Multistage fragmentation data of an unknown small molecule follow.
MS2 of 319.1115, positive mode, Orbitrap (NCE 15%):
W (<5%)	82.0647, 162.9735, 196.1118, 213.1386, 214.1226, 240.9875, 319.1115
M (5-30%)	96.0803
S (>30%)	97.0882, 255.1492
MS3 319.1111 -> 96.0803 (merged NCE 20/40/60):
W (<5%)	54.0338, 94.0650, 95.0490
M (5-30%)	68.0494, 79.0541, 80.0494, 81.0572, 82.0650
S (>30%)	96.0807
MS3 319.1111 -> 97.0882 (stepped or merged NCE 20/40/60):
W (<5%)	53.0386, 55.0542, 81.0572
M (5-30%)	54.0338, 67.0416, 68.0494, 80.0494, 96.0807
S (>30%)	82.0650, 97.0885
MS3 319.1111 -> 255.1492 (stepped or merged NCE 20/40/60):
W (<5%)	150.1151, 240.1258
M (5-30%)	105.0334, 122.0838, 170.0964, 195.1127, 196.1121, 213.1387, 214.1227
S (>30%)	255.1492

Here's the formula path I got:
C16H19N2O3S+ -(C10H9NO3S)-> C6H10N+
C16H19N2O3S+ -(C10H8NO3S)-> C6H11N+
Fragmented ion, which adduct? [M+H]+. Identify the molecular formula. C16H18N2O3S. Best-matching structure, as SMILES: Cc1nc(S(=O)(=O)N2CCCC3CC32)c(-c2ccccc2)o1.
